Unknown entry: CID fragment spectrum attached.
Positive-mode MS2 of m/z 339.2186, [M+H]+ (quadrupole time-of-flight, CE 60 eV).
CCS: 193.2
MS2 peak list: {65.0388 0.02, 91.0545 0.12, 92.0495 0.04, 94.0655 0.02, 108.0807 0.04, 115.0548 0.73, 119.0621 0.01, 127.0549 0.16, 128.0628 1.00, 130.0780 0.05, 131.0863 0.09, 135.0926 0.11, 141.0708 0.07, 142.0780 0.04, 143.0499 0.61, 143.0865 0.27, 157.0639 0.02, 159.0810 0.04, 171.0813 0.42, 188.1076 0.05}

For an [M+H]+ ion, the uncharged species has mass 339.2186 - 1.0073 = 338.2113 Da.
Mass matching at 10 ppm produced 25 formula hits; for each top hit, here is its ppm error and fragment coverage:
C17H27FN4O2 -1.4 ppm, 66%
C20H26N4O +2.0 ppm, 98%
C13H23FN10 +6.5 ppm, 70%
m/z 143.0499 is explained by C20H26N4O as C10H7O+; no subformula of C13H23FN10 matches it.
Most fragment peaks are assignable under C20H26N4O, so it is kept (+2.0 ppm, RDBE 10).
How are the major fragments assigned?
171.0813 C12H11O+, loss of C8H16N4
143.0865 C11H11+, loss of C9H16N4O
143.0499 C10H7O+, loss of C10H20N4
135.0926 C8H11N2+, loss of C12H16N2O
131.0863 C10H11+, loss of C10H16N4O
128.0628 C10H8+, loss of C10H19N4O
127.0549 C10H7+, loss of C10H20N4O
115.0548 C9H7+, loss of C11H20N4O
91.0545 C7H7+, loss of C13H20N4O; benzyl/tropylium
The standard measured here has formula C20H26N4O and structure CN(C)c1ccnc(CNC(=O)c2ccc3c(c2)C(CN)CCC3)c1.
The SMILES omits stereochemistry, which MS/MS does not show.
